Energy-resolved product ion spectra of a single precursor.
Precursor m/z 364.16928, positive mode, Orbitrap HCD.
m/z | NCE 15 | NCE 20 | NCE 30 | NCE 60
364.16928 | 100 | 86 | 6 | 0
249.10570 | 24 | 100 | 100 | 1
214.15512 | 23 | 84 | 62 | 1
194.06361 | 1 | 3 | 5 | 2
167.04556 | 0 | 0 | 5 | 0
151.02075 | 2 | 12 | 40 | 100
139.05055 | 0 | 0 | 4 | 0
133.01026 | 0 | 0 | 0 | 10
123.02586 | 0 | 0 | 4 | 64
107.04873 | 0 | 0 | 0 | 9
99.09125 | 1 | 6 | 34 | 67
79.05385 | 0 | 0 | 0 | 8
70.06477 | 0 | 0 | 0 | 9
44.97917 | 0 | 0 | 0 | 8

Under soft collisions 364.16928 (C18H26N3O3S+) leads; under hard collisions 151.02075 (C8H7OS+) leads.
Anyone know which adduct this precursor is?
[M+H]+
Fragment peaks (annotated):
249.10570 C13H17N2OS+; 214.15512 C10H20N3O2+; 151.02075 C8H7OS+; 123.02586 C7H7S+; 99.09125 C5H11N2+
Provide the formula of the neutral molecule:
C18H25N3O3S
Tentative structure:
O=C(CN1CCN(C(=O)C2CC2c2ccsc2)CC1)N1CCOCC1
Identity:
rac-1-(morpholin-4-yl)-2-{4-[(1R,2R)-2-(thiophen-3-yl)cyclopropanecarbonyl]piperazin-1-yl}ethan-1-one
